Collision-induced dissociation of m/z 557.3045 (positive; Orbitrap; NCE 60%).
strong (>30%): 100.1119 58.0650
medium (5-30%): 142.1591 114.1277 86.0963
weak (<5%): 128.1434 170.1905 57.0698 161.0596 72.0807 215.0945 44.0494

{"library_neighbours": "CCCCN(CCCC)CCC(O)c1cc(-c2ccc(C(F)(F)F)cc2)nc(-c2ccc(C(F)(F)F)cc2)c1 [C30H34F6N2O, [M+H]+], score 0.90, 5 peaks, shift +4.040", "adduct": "[M+H]+", "neutral_mass": "556.2971", "candidate_formulas": "C31H44N2O5S (+0.2 ppm), C24H47ClF2N6S2 (+2.2 ppm), C29H41FN6O2S (-4.2 ppm); 137 CHNOPSFCl formulas within 5 ppm", "formula": "C31H44N2O5S", "precursor_ion": "C31H45N2O5S+", "diagnostic_ions": "57.0698 = butyl cation", "class": "Organooxygen compounds / Carbonyl compounds", "name": "Dronedarone", "smiles": "CCCCc1oc2ccc(NS(C)(=O)=O)cc2c1C(=O)c1ccc(OCCCN(CCCC)CCCC)cc1"}
